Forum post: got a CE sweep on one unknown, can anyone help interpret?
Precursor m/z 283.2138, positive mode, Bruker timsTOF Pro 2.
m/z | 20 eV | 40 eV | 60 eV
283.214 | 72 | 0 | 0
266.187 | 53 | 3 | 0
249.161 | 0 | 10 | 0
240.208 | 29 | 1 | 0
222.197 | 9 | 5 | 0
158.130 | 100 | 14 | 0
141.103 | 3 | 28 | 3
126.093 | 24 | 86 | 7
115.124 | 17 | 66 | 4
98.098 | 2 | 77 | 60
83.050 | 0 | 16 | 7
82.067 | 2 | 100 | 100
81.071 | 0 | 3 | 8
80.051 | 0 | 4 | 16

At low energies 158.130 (C7H16N3O+) dominates the spectrum; 82.067 (C5H8N+) does so at high energies.
Adduct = [M+H]+
Fragments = 266.187 C14H24N3O2+, 249.161 C14H21N2O2+, 240.208 C13H26N3O+, 158.130 C7H16N3O+, 141.103 C7H13N2O+, 126.093 C7H12NO+, 115.124 C6H15N2+, 98.098 C6H12N+
Formula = C14H26N4O2
Smiles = NC(=O)NCC1CCCCN1C(=O)CC1CCNCC1
Name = ({1-[2-(piperidin-4-yl)acetyl]piperidin-2-yl}methyl)urea
